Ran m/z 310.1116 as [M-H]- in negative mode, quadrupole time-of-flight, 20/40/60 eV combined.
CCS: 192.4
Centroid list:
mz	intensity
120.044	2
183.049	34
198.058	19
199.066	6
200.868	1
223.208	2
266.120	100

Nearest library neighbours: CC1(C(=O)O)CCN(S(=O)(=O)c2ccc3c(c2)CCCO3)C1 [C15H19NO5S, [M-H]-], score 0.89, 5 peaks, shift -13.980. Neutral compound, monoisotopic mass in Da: 311.1191. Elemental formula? C15H21NO4S. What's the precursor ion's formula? C15H20NO4S-. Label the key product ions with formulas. 266.120 C14H20NO2S-; 199.066 C9H13NO2S-; 198.058 C9H12NO2S-; 183.049 C9H11O2S-. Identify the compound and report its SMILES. C1(CC(=O)O)CCCN1S(=O)(=O)c1ccc(C(C)C)cc1.
